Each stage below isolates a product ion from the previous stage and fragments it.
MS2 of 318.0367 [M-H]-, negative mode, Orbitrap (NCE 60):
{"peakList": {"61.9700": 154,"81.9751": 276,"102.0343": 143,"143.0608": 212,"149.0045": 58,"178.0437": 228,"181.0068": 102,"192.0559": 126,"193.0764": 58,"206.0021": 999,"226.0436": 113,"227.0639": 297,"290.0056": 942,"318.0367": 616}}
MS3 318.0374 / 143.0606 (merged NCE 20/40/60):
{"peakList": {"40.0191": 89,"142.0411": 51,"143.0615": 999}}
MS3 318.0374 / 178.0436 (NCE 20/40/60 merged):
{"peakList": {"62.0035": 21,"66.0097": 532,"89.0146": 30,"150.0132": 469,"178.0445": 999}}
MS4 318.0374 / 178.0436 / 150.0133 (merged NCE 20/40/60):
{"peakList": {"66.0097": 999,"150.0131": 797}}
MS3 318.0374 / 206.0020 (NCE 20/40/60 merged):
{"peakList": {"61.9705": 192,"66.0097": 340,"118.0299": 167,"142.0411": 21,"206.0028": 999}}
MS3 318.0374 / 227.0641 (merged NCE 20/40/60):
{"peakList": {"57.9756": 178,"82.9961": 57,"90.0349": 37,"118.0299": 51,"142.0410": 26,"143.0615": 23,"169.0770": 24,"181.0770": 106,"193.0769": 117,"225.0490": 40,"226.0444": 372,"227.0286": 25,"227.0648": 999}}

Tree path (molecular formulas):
C14H12N3O2S2-, minus C6H4O2S gives C8H8N3S-, minus C2H4 gives C6H4N3S-
C14H12N3O2S2-, minus CHNO2S gives C13H11N2S-
Assigned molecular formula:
C14H13N3O2S2
Any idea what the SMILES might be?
s1c(NC2=NS(=O)(=O)c3ccccc32)nc2c1CCCC2
